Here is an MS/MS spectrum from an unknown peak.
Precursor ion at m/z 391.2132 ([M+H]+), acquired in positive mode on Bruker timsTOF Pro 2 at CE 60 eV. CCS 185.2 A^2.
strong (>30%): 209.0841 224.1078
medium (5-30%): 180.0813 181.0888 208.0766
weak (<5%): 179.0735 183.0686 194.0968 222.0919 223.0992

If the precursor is [M+H]+, then M = 391.2132 - 1.0073 = 390.2059 Da.
Of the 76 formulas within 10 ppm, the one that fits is C23H26N4O2 (+0.9 ppm, RDBE 13).
The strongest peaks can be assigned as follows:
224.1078 C15H14NO+, loss of C8H13N3O
209.0841 C12H9N4+, loss of C11H18O2
208.0766 C14H10NO+, loss of C9H17N3O
181.0888 C13H11N+, loss of C10H16N3O2
180.0813 C13H10N+, loss of C10H17N3O2
Rough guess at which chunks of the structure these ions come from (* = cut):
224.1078 *C(=O)c1ccccc1Nc1cccc(C)c1C
Candidate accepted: Cc1cccc(Nc2ccccc2C(=O)N2CCOC(Cn3cccn3)C2)c1C, C23H26N4O2.
